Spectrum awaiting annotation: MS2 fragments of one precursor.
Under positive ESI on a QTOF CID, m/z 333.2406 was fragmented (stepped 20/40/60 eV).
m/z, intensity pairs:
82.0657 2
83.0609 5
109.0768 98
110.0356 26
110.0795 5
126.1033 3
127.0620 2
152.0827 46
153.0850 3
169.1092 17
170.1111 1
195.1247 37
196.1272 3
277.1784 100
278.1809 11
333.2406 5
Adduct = [M+H]+
Formula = C17H28N6O
Smiles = CCCn1cc(NC(=O)NC(C)c2cn(C(C)(C)C)nc2C)cn1
